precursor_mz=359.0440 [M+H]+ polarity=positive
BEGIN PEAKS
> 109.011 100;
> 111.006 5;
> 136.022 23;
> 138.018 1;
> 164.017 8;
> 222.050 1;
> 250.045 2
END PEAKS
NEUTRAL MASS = 358.0358
FORMULA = C16H11FN4OS2
PRECURSOR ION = C16H12FN4OS2+
SMILES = Fc1ccccc1-c1nnc(SCc2coc(-c3cccs3)n2)[nH]1
NAME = 3-(2-fluorophenyl)-5-({[2-(thiophen-2-yl)-1,3-oxazol-4-yl]methyl}sulfanyl)-4H-1,2,4-triazole
INSTRUMENT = Bruker timsTOF Pro 2
COLLISION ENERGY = 40 eV
CCS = 178.6
